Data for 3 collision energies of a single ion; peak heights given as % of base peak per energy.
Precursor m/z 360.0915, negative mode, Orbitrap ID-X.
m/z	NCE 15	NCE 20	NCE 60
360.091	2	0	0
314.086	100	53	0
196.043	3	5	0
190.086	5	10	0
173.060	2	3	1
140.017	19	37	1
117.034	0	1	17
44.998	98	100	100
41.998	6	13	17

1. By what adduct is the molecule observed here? [M+HCOO]-
2. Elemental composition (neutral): C17H17NO3S
3. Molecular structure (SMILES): O=C(Cc1cccs1)NCCC(O)c1cc2ccccc2o1
